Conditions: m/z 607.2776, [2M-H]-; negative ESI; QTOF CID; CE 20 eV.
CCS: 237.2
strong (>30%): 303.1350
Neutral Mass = 304.1423
Precursor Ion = C32H39N4O8-
Fragments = 303.1350 C16H19N2O4-
Formula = C16H20N2O4
Rdbe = 8
Groups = carboxylic acid; amide; benzene ring; pyrrolidine
Smiles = CC(=O)NCc1ccc(C(=O)N2CCC(C)(C(=O)O)C2)cc1
